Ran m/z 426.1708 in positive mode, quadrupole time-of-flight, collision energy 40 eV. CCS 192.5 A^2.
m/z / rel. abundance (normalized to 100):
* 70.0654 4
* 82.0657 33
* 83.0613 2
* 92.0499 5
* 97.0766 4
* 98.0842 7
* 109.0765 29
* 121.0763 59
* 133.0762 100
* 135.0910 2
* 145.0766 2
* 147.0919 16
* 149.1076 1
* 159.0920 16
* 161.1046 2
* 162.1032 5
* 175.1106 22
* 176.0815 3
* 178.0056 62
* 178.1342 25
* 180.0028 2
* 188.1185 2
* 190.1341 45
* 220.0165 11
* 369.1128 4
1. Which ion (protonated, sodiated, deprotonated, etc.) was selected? [M+H]+
2. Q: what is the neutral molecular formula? C22H24ClN5O2
3. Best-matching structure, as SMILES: Cc1onc(-c2ccccc2Cl)c1C(=O)NCc1cccnc1N1CCN(C)CC1
